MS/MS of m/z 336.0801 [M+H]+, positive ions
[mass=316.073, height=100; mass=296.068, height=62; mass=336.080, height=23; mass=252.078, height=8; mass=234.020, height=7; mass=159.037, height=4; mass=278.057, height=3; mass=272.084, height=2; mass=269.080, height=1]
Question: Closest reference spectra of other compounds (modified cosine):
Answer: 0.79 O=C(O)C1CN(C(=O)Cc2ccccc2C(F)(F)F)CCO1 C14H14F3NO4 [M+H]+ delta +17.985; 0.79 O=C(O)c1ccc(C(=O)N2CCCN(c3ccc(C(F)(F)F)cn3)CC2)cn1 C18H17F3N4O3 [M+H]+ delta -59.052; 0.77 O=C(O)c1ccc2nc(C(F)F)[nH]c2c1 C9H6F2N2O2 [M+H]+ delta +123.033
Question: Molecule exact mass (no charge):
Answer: 335.0718
Question: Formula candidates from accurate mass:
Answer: C11H13N9S2 (-2.1 ppm), C15H11F2N3O4 (+3.2 ppm), C10H12ClF2N7O2 (+5.7 ppm), C9H12F2N7O3P (+6.2 ppm), C10H20ClF2N3OS2 (+7.1 ppm); 89 CHNOPSFCl formulas within 10 ppm
Question: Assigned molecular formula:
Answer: C15H11F2N3O4
Question: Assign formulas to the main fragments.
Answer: 316.073 C15H11FN3O4+; 296.068 C15H10N3O4+; 159.037 C6H5F2N2O+
Question: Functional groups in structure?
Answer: carboxylic acid; amide; benzene ring; furan; pyrazole
Question: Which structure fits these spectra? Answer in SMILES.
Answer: Cn1ncc(C(=O)Nc2ccc3oc(C(=O)O)cc3c2)c1C(F)F
Question: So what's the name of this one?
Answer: 5-[5-(difluoromethyl)-1-methyl-1H-pyrazole-4-amido]-1-benzofuran-2-carboxylic acid
Question: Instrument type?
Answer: Bruker timsTOF Pro 2
Question: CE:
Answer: 20 eV
Question: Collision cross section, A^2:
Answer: 176.5
